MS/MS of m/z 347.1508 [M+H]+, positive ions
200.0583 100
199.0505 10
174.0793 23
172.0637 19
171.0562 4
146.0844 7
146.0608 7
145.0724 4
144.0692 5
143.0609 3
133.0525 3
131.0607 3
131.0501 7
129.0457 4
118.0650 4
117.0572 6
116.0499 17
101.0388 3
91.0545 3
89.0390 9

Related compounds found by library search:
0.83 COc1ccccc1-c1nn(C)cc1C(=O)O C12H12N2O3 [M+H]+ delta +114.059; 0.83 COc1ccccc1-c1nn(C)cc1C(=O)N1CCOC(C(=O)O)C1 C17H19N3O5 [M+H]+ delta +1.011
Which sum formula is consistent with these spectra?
C20H18N4O2
Compound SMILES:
COc1ccccc1-c1nn(C)cc1C(=O)NCc1cccc(C#N)c1
Instrument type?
Bruker timsTOF Pro 2
CE:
60 eV
CCS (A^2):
188.7
